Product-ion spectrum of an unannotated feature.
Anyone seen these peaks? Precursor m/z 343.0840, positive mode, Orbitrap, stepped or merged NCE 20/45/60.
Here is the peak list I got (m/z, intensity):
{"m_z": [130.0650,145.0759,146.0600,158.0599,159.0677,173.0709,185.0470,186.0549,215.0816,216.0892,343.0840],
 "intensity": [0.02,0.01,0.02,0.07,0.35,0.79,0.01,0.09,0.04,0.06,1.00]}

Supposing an [M+H]+ ion, M works out to 343.0840 - 1.0073 = 342.0767 Da.
Against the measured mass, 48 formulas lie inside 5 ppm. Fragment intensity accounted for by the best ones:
C8H13ClF2N8O3 0.0 ppm, 100%
C17H15N2O4P -0.6 ppm, 100%
C16H11FN4O4 +0.8 ppm, 100%
C18H15ClN2O3 -1.2 ppm, 100%
C13H12F2N4O5 -2.5 ppm, 100%
Candidates C18H15ClN2O3 and C17H15N2O4P share identical fragment coverage; final call C18H15ClN2O3 (-1.2 ppm, RDBE 12).
Main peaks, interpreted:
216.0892 C12H12N2O2+, loss of C6H4ClO
215.0816 C12H11N2O2+, loss of C6H5ClO
186.0549 C11H8NO2+, loss of C7H8ClNO
173.0709 C10H9N2O+, loss of C8H7ClO2
158.0599 C10H8NO+, loss of C8H8ClNO2
Q: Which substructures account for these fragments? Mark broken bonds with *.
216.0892 *CC(=O)NCc1cncc(-c2ccco2)c1
215.0816 *CC(=O)NCc1cncc(-c2ccco2)c1
173.0709 *NCc1cncc(-c2ccco2)c1
158.0599 *Cc1cncc(-c2ccco2)c1
The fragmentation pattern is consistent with O=C(COc1ccc(Cl)cc1)NCc1cncc(-c2ccco2)c1, formula C18H15ClN2O3.
